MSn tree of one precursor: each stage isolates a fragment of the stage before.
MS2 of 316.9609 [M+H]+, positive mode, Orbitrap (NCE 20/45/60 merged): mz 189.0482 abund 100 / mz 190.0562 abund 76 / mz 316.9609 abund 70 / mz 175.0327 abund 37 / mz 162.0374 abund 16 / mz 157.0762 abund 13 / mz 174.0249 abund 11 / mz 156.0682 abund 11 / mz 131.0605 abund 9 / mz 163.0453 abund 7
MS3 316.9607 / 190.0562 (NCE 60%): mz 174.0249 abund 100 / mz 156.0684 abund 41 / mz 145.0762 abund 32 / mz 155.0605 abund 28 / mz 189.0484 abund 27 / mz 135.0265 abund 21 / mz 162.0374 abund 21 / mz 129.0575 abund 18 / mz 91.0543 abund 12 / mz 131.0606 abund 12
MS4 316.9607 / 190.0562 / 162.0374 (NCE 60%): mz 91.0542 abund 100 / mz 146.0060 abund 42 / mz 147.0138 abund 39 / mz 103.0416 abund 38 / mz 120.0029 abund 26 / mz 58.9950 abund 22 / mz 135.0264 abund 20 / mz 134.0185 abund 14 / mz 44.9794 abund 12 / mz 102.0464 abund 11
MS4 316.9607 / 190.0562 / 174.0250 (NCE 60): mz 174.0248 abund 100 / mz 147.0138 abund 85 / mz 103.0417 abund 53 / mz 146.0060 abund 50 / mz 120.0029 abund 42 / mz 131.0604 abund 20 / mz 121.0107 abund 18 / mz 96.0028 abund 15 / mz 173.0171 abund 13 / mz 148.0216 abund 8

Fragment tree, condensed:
C10H10IN2S+, minus I gives C10H10N2S+, minus CH2N gives C9H8NS+
C10H10IN2S+, minus I gives C10H10N2S+, minus CH4 gives C9H6N2S+
FORMULA	C10H9IN2S
SMILES	Cc1sc(C)c(-c2ccncn2)c1I
